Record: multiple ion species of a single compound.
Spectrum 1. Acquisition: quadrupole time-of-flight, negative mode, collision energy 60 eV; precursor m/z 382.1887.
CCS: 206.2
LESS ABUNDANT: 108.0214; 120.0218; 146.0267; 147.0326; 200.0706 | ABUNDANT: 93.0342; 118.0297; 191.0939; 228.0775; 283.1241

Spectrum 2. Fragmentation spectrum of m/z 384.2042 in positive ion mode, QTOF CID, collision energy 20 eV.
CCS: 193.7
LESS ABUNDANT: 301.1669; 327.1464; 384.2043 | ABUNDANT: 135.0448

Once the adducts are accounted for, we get 383.1960 from 382.1887 as [M-H]-, 383.1969 from 384.2042 as [M+H]+.
1. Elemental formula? C20H25N5O3
2. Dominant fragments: from the [M-H]- precursor, 228.0775 C12H10N3O2-; 191.0939 C9H11N4O-; 120.0218 C5H2N3O-; 118.0297 C7H4NO-; 93.0342 C6H5O-
3. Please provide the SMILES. COc1ccc(C(=O)Nc2c[nH]nc2C2CCCN(C(=O)NC3CC3)C2)cc1
